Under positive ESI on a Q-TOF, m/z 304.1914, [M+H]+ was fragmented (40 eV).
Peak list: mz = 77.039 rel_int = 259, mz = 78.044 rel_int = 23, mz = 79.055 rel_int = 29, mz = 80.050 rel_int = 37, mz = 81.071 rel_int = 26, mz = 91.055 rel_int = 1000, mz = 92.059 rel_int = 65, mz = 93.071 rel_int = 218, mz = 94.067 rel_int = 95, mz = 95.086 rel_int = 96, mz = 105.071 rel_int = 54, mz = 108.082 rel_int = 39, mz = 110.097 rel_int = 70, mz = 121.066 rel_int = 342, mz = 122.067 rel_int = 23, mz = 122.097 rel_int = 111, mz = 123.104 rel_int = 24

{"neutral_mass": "303.1834", "precursor_ion": "C18H26NO3+", "fragments": "122.097 C8H12N+; 121.066 C8H9O+; 93.071 C7H9+; 91.055 C7H7+; 77.039 C6H5+", "diagnostic_ions": "77.039 = phenyl", "formula": "C18H25NO3", "groups": "amide, benzene ring", "smiles": "CCOC1CC(NC(=O)COc2ccccc2C)C12CCC2", "name": "N-{3-ethoxyspiro[3.3]heptan-1-yl}-2-(2-methylphenoxy)acetamide"}
